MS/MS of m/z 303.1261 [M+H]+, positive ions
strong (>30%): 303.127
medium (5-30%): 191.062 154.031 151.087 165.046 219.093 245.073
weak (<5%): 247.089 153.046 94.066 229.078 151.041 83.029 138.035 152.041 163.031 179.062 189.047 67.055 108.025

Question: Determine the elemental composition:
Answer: C15H15FN4O2
Question: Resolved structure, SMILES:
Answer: Cc1noc(C2CCCN(c3nc4c(F)cccc4o3)C2)n1
Question: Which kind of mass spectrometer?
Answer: Bruker timsTOF Pro 2
Question: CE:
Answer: 20/40/60 eV combined
Question: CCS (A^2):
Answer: 162.9
